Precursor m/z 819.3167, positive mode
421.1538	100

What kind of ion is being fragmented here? [2M+Na]+. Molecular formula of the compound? C22H23FN2O4. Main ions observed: 421.1538 C22H23FN2NaO4+. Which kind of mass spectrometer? Bruker timsTOF Pro 2. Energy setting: 60 eV. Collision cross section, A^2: 279.4.
